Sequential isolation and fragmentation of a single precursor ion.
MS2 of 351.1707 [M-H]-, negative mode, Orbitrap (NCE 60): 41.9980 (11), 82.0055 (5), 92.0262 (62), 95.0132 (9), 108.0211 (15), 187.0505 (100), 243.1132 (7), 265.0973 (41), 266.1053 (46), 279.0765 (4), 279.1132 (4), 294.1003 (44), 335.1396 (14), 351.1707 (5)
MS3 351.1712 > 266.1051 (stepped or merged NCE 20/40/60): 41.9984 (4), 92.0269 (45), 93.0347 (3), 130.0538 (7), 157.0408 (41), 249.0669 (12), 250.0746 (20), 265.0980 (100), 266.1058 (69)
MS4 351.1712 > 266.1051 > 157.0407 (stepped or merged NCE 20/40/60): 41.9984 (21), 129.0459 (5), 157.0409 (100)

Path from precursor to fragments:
C21H23N2O3- -(C5H9O)-> C16H14N2O2- -(C7H9O)-> C9H5N2O-
- Deduce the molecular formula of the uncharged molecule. C21H24N2O3
- What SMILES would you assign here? COc1cccc(C(=O)Nc2ccc3c(c2)CCC(=O)N3CC(C)C)c1
